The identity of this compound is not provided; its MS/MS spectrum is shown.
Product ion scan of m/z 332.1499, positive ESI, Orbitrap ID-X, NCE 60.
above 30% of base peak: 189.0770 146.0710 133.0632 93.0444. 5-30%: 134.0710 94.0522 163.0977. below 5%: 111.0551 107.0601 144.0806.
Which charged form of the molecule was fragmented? [M+H]+. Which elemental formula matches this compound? C19H17N5O. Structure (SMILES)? O=C(NCCc1nnc2ccccn12)Nc1cccc2ccccc12.
